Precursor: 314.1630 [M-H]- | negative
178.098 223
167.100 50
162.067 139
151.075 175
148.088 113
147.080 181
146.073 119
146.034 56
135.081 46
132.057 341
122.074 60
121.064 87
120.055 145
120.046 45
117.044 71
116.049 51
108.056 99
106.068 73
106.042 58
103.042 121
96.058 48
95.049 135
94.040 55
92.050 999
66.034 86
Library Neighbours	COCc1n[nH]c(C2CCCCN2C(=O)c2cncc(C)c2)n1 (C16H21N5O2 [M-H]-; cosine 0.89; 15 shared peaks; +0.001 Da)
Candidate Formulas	C16H21N5O2 (+2.4 ppm), C10H23F2N5O4 (-4.9 ppm), C15H25NO6 (+6.6 ppm), C11H19F2N9 (-9.1 ppm), C9H26N5O5P (+9.9 ppm); 24 CHNOPSFCl formulas within 10 ppm
Formula	C16H21N5O2
Fragments	132.057 C7H6N3-, 103.042 C7H5N-, 92.050 C6H6N-
Smiles	COCc1n[nH]c(C2CCCCN2C(=O)c2ccc(C)nc2)n1
Instrument	Bruker timsTOF Pro 2
Collision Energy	60 eV
Ccs	180.2
